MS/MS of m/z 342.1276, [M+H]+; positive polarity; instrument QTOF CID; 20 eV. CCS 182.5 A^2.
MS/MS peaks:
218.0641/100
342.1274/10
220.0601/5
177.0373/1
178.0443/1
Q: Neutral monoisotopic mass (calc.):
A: 341.1198
Q: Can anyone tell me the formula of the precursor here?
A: C18H20N3O2S+
Q: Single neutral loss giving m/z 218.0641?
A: C6H8N2O
Q: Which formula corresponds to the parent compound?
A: C18H19N3O2S
Q: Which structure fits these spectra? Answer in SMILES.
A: c1(Cn2c(C)cc(C)nc2=O)nc(-c2cc(C)ccc2OC)cs1
Q: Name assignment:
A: 1-{[4-(2-methoxy-5-methylphenyl)-1,3-thiazol-2-yl]methyl}-4,6-dimethyl-1,2-dihydropyrimidin-2-one
